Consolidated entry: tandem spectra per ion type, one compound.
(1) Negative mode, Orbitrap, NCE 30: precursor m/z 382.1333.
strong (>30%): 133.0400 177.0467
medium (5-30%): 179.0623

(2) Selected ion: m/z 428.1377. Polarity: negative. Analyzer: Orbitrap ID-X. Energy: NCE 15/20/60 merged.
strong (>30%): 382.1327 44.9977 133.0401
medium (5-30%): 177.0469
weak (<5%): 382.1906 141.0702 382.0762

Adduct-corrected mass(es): 383.1406 from 382.1333 as [M-H]-, 383.1395 from 428.1377 as [M+HCOO]-.
Which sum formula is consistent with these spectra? C21H22ClN3O2
Q: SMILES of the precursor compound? O=C(NCCn1cc(-c2ccco2)cn1)C1(c2ccc(Cl)cc2)CCCC1
